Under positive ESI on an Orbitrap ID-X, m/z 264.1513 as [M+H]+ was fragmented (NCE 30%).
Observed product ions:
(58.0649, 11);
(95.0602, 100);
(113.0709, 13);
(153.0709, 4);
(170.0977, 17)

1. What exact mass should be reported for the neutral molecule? 263.1434
2. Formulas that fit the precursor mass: C16H22ClN (-0.2 ppm), C11H19F2N3O2 (-1.9 ppm), C14H18FN3O (+2.4 ppm), C12H23FNO2P (-3.9 ppm), C13H23ClFNO (-4.5 ppm)
3. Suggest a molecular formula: C14H18FN3O
4. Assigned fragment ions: 170.0977 C9H13FNO+, 153.0709 C9H10FO+, 95.0602 C5H7N2+, 58.0649 C3H8N+
5. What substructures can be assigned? secondary amine; benzene ring; pyrazole; aryl fluoride
6. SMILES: c1cc(F)ccc1OCC(C)NCc1cc(C)[nH]n1
